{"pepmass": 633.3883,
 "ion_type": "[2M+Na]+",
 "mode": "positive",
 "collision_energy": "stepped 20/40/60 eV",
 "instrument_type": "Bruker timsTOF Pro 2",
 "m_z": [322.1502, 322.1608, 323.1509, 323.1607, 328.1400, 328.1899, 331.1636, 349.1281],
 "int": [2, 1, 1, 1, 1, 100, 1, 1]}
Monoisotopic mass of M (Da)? 305.1991
Proposed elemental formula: C18H27NO3
Precursor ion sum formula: C36H54N2NaO6+
